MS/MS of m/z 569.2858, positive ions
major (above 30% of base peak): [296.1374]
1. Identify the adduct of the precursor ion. [2M+Na]+
2. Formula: C15H19N3O2
3. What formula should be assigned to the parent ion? C30H38N6NaO4+
4. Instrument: Bruker timsTOF Pro 2
5. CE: 20/40/60 eV combined
6. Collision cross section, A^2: 230.6
